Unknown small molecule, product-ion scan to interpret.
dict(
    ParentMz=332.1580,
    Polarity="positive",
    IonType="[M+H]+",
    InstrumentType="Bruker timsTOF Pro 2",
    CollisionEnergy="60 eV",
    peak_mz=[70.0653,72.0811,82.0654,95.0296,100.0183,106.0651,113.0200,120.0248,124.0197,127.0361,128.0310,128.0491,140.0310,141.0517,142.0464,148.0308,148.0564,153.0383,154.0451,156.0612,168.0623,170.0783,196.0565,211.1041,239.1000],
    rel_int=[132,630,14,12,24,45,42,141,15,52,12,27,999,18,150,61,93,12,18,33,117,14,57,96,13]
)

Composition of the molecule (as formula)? C18H19F2N3O. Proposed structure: CN(CCc1ccccn1)C1CCN(c2c(F)cccc2F)C1=O.
